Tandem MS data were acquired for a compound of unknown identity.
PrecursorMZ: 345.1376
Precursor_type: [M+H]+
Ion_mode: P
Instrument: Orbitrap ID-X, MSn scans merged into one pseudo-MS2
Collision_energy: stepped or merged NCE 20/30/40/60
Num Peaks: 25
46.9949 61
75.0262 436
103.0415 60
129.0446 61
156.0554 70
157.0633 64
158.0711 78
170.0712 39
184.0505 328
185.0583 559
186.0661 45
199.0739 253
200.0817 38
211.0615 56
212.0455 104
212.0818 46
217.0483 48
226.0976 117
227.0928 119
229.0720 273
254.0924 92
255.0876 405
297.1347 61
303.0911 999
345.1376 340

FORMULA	C17H20N4O2S
GROUPS	amide, thioether, pyridine, furan, pyrazole
SMILES	C(=O)(NCCSC)c1cc(-c2ccco2)nc2c1cnn2C(C)C
